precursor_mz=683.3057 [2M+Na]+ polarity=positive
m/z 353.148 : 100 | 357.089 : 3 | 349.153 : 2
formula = C18H22N2O4
precursor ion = C36H44N4NaO8+
fragments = 353.148 C18H22N2NaO4+
instrument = Bruker timsTOF Pro 2
collision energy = 60 eV
ccs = 263.8
